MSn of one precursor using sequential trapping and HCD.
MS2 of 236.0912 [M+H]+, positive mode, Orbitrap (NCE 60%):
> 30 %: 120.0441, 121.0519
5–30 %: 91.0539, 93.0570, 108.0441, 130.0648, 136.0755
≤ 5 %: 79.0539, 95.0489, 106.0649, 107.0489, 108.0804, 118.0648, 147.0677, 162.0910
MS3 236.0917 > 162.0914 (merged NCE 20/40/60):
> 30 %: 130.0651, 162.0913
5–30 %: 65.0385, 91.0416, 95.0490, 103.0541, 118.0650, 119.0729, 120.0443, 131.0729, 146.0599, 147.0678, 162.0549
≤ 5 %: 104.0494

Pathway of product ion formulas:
C12H14NO4+ -(C2H2O3)-> C10H12NO+
{"formula": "C12H13NO4", "smiles": "COc1ccccc1N1CC(C(=O)O)CC1=O"}
